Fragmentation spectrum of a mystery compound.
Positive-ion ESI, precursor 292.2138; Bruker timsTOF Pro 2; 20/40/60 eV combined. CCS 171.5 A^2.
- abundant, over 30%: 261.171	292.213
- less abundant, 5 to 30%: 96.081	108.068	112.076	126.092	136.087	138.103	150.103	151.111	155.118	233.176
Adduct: [M+H]+
Formula: C15H25N5O
Smiles: CNC(=O)C1CCN(Cc2cc(C)nc(N(C)C)n2)CC1
Name: 1-{[2-(dimethylamino)-6-methylpyrimidin-4-yl]methyl}-N-methylpiperidine-4-carboxamide
